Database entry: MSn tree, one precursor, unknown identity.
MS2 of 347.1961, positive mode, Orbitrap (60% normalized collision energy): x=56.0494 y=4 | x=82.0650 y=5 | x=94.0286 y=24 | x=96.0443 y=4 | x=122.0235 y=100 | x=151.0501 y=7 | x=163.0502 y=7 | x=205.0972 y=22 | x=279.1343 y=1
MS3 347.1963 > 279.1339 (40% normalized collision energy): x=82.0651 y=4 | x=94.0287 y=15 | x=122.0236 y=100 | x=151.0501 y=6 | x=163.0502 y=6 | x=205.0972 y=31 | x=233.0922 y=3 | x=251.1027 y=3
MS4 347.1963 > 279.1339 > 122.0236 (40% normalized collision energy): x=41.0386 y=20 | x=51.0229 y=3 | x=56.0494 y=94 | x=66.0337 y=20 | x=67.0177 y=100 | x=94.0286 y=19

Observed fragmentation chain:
C19H27N2O4+ -(C5H8)-> C14H19N2O4+ -(C8H15NO2)-> C6H4NO2+
1. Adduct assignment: [M+H]+
2. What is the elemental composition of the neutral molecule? C19H26N2O4
3. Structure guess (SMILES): CCOC(=O)C1CCN(C(=O)c2ccnc(OC3CCCC3)c2)CC1
